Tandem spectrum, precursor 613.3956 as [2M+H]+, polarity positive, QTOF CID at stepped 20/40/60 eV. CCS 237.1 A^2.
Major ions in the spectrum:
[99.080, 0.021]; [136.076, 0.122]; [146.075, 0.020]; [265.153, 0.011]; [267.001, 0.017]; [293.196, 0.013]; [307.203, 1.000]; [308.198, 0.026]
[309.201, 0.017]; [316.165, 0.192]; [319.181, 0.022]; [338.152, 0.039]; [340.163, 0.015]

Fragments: 307.203 C17H27N2O3+, 136.076 C8H10NO+
Formula: C17H26N2O3
Rdbe: 6
Smiles: CCC1CN(C(=O)c2cc[nH]c2C(C)C)CC2(CCOC2)O1
Name: 7-ethyl-9-[2-(propan-2-yl)-1H-pyrrole-3-carbonyl]-2,6-dioxa-9-azaspiro[4.5]decane
